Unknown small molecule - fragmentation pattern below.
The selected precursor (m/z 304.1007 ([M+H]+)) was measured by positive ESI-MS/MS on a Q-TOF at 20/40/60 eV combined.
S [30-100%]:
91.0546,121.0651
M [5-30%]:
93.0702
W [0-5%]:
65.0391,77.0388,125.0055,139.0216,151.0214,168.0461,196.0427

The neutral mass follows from [M+H]+ as 304.1007 - 1.0073 = 303.0934 Da.
Of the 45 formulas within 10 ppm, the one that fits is C16H17NO3S (+1.7 ppm, RDBE 9).
Assigned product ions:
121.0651 C8H9O+, loss of C8H9NO2S
93.0702 C7H9+, loss of C9H9NO3S
91.0546 C7H7+, loss of C9H11NO3S; benzyl/tropylium
65.0391 C5H5+, loss of C11H13NO3S
These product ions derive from COc1ccccc1CNC(=O)CSc1ccc(O)cc1, molecular formula C16H17NO3S.
